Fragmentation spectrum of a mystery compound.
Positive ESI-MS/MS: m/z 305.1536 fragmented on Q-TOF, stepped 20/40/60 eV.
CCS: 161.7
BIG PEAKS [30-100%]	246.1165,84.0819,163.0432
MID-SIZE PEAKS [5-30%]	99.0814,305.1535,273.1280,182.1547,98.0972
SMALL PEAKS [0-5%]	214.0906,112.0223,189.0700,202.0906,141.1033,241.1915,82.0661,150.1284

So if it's [M+H]+, the molecule itself is 305.1536 - 1.0073 = 304.1463 Da.
29 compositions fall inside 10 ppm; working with C13H24N2O4S (+2.1 ppm; RDBE 3).
Sub-formulas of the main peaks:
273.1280 C12H21N2O3S+, loss of methanol (CH4O)
246.1165 C11H20NO3S+, loss of C2H5NO
214.0906 C10H16NO2S+, loss of C3H9NO2
189.0700 C7H13N2O2S+, loss of C6H12O2
163.0432 C6H11O3S+, loss of C7H14N2O
112.0223 C5H6NS+, loss of C8H19NO4
99.0814 C6H11O+, loss of C7H14N2O3S
98.0972 C6H12N+, loss of C7H13NO4S
84.0819 C5H10N+, loss of C8H15NO4S; tetrahydropyridinium (piperidine type)
Substructures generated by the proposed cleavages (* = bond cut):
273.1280 *CCC1(S(=O)(=O)N2CCCCC2C(=O)NC)CC1
246.1165 *C1CCCCN1S(=O)(=O)C1(CCOC)CC1
214.0906 *CCC1(S(=O)(=O)N2CCCCC2*)CC1
163.0432 *S(=O)(=O)C1(CCOC)CC1
The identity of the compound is CNC(=O)C1CCCCN1S(=O)(=O)C1(CCOC)CC1, formula C13H24N2O4S.
